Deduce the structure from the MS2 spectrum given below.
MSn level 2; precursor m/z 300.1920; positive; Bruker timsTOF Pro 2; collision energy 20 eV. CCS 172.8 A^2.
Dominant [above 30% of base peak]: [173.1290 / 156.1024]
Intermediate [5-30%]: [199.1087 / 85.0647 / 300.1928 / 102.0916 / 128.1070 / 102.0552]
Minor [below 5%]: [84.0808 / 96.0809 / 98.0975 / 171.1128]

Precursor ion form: [M+H]+
The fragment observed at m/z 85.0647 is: C5H9O+
Product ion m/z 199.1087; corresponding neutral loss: C5H11NO
Formula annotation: C14H25N3O4
Which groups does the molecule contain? amide; methoxy; urea; piperidine
So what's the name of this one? 1-[1-(2-methoxyacetyl)piperidin-4-yl]-3-[(1r,3r)-3-methoxycyclobutyl]urea
Structure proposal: COCC(=O)N1CCC(NC(=O)NC2CC(OC)C2)CC1
